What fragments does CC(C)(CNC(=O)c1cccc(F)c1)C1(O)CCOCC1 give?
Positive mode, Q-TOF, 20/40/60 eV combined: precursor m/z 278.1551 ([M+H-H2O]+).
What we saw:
ABUNDANT (>30%)	95.029	123.025
LESS ABUNDANT (5-30%)	75.023	95.086	121.102	152.051	278.156
CCS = 161.5
